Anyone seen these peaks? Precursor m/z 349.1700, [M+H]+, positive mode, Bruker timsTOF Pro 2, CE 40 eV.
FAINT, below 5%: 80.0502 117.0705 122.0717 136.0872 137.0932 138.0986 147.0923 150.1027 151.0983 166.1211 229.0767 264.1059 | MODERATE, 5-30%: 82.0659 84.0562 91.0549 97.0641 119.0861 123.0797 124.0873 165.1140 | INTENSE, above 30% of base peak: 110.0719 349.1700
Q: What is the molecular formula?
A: C17H24N4O2S
Q: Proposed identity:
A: 4-(4-methyl-4H-1,2,4-triazol-3-yl)-1-[3-(propan-2-yl)benzenesulfonyl]piperidine
Q: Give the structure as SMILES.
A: CC(C)c1cccc(S(=O)(=O)N2CCC(c3nncn3C)CC2)c1
